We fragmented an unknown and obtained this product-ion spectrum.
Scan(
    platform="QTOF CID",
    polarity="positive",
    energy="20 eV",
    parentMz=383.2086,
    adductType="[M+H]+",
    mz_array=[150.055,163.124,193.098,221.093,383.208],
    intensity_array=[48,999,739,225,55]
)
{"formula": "C21H26N4O3", "smiles": "CC(NC(=O)c1coc(C2CCC2)n1)C(=O)Nc1cccc(N2CCCC2)c1"}
